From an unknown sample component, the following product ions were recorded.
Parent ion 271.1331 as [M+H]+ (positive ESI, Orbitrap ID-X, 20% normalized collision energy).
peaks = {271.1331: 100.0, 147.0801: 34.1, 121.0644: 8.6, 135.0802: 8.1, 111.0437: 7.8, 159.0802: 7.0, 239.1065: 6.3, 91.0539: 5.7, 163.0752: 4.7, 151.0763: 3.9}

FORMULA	C17H18O3
SMILES	COc1ccc(C=Cc2cc(OC)cc(OC)c2)cc1
REPORTED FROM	Virola elongata, Streptomyces avermitilis
